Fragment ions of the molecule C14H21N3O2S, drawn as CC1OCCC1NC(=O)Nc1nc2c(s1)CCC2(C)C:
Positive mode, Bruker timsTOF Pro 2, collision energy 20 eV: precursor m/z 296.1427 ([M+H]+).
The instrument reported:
DOMINANT (> 30 %) at m/z 169.080; 296.144.
INTERMEDIATE (5–30 %) at m/z 195.059; 102.092.
